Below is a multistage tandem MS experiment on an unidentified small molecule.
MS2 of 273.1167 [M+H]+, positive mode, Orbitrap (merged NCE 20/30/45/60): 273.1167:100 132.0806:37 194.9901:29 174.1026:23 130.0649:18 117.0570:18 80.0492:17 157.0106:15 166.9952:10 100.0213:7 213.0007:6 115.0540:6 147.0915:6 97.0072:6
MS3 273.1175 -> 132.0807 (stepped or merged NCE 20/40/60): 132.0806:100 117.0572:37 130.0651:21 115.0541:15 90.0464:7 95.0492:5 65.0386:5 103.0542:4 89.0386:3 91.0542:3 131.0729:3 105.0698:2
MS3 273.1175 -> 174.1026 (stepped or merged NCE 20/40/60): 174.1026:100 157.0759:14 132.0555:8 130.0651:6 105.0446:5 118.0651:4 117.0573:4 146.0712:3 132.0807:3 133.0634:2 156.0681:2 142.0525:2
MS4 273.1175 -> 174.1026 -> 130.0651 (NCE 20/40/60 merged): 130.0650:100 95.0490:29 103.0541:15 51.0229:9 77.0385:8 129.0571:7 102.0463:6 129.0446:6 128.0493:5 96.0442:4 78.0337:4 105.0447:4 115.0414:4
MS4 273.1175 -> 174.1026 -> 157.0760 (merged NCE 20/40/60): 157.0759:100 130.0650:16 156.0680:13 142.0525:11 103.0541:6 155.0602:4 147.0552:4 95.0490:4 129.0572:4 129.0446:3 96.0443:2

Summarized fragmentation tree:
C14H17N4S+ -(C5H7N3S)-> C9H10N+
formula: C14H16N4S
smiles: c1cncc(C2CCCN2c2nc(C3CC3)ns2)c1
